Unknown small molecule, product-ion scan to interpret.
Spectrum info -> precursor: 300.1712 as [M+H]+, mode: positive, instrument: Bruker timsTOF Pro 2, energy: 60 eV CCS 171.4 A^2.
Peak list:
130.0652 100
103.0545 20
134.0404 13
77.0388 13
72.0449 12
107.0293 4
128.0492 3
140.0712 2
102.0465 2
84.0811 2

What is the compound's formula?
C17H21N3O2
Please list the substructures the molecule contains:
amide; benzene ring; indole
Candidate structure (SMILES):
CN(C)C(=O)C1CC1C(=O)N(C)Cc1cccc2[nH]ccc12
